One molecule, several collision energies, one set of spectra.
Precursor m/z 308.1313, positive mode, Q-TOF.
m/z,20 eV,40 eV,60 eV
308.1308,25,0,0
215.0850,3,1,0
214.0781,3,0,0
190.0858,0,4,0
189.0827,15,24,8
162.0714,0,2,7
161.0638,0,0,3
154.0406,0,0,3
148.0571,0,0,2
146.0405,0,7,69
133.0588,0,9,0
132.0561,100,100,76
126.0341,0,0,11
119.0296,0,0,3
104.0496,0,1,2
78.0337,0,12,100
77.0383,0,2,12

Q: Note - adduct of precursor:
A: [M+H]+
Q: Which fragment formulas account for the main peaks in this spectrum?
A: 189.0827 C11H10FN2+, 146.0405 C9H5FN+, 132.0561 C7H6N3+, 126.0341 C9H4N+, 77.0383 C6H5+
Q: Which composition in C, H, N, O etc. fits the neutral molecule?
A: C17H14FN5
Q: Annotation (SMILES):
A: c12cc(F)ccc1ccc(N(C)Cc1nnc3ccccn13)n2
Q: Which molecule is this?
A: 7-fluoro-N-methyl-N-({[1,2,4]triazolo[4,3-a]pyridin-3-yl}methyl)quinolin-2-amine
